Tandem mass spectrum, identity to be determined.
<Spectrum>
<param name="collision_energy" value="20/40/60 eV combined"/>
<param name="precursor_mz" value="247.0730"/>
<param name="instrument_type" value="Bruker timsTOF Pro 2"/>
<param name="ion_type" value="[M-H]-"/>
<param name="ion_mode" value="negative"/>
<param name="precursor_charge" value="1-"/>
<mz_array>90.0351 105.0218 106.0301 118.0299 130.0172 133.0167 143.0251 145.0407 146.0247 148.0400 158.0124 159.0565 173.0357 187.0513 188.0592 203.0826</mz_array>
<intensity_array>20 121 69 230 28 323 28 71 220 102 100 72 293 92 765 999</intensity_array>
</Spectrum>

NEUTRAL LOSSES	CO2 (carbon dioxide) to 203.0826; C3H6O2 (C3H6O2 (methyl acetate or propionic acid)) to 173.0357
FORMULA	C12H12N2O4
SMILES	COc1ccc(-c2cc(C(=O)O)[nH]n2)cc1OC
NAME	3-(3,4-dimethoxyphenyl)-1H-pyrazole-5-carboxylic acid
